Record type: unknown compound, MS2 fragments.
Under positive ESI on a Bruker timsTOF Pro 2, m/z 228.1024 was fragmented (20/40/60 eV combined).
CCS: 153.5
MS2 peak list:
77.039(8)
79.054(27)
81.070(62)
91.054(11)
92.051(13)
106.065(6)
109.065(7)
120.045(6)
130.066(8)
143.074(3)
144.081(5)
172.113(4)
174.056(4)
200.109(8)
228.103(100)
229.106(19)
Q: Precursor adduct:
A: [M+H-NH3]+
Q: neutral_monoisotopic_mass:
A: 244.1212
Q: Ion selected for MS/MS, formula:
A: C14H14NO2+
Q: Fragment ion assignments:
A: 92.051 C6H6N+, 91.054 C7H7+, 81.070 C6H9+, 79.054 C6H7+, 77.039 C6H5+
Q: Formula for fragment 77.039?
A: C6H5+
Q: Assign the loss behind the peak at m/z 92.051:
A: C8H8O2
Q: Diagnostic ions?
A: 77.039 = phenyl
Q: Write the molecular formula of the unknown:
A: C14H16N2O2
Q: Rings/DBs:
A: 8
Q: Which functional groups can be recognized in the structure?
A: amide; benzene ring
Q: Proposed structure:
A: NC(=O)c1cccc(NC(=O)C2CC=CCC2)c1
